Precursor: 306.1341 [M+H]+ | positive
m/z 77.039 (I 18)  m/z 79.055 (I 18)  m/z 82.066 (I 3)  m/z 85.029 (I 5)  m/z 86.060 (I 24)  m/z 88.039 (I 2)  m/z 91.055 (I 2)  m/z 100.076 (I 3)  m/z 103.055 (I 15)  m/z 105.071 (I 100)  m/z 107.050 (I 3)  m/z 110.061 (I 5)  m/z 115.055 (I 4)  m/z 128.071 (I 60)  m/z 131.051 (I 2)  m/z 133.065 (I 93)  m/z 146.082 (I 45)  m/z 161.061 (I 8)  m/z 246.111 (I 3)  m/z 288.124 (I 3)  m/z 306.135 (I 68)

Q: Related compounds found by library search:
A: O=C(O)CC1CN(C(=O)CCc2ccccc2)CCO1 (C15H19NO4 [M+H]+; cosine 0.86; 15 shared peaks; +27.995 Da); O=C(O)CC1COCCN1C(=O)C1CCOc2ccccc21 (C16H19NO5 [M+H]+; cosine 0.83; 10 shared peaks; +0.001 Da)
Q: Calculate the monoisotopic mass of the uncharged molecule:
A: 305.1263
Q: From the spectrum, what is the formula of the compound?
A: C16H19NO5
Q: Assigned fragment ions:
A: 146.082 C6H12NO3+; 133.065 C9H9O+; 128.071 C6H10NO2+; 105.071 C8H9+; 103.055 C8H7+; 86.060 C4H8NO+; 79.055 C6H7+; 77.039 C6H5+
Q: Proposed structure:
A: O=C(O)CC1CN(C(=O)C2COc3ccccc3C2)CCO1
Q: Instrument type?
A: Bruker timsTOF Pro 2
Q: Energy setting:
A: 20/40/60 eV combined
Q: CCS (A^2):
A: 168.7
